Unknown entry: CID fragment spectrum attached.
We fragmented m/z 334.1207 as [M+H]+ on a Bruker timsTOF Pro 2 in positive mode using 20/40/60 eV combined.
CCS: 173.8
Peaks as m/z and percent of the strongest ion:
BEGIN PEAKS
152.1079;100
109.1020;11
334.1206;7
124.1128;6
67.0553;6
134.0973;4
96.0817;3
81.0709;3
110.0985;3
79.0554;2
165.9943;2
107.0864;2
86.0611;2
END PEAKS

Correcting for [M+H]+, the parent compound comes out at 334.1207 - 1.0073 = 333.1134 Da.
For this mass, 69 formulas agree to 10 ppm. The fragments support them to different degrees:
C9H16FN9O2S +0.8 ppm, 94%
C10H20N7O2PS -0.8 ppm, 94%
C16H16FN3O4 +2.8 ppm, 94%
C14H18F3N3OS +3.5 ppm, 94%
C14H18F3N3OS or C16H16FN3O4? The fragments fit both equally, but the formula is C14H18F3N3OS (+3.5 ppm, RDBE 6).
Peak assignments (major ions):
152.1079 C9H14NO+, loss of C5H5F3N2S
124.1128 C8H14N+, loss of C6H5F3N2OS
110.0985 C7H12N+, loss of C7H7F3N2OS
109.1020 C8H13+, loss of C6H6F3N3OS
96.0817 C6H10N+, loss of C8H9F3N2OS
81.0709 C6H9+, loss of C8H10F3N3OS
67.0553 C5H7+, loss of C9H12F3N3OS
Which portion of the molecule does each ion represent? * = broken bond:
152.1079 *C(=O)N1CCCC2CCCC21
124.1128 *N1CCCC2CCCC21
109.1020 *CCCC1CCCC1*
81.0709 *CC1CCCC1*
The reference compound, O=C(NCc1nc(C(F)(F)F)cs1)N1CCCC2CCCC21, has the formula C14H18F3N3OS.
This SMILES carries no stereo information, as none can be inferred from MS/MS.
